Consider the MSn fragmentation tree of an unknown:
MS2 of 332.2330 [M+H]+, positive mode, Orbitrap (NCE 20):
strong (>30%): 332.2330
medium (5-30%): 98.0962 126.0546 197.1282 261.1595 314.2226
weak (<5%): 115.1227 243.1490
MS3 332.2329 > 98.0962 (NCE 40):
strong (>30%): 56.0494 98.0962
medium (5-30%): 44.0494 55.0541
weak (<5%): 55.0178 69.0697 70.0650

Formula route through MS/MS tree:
C19H30N3O2+ -(C13H18N2O2)-> C6H12N+
- Molecular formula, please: C19H29N3O2
- Top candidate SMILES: CC(C)c1ccc(NC(=O)CCC(=O)NCCN2CCCC2)cc1
